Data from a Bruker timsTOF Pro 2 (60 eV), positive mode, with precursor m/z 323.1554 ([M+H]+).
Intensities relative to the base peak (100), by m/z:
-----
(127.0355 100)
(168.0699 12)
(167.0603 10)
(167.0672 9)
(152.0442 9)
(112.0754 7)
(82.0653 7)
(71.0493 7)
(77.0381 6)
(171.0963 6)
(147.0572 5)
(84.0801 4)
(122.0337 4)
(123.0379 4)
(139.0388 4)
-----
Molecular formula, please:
C17H20F2N2O2
Propose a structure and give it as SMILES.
CN1C(=O)CCCC1C(=O)NC1CCCc2c(F)cc(F)cc21
Best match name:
N-[(1R)-5,7-difluoro-1,2,3,4-tetrahydronaphthalen-1-yl]-1-methyl-6-oxopiperidine-2-carboxamide
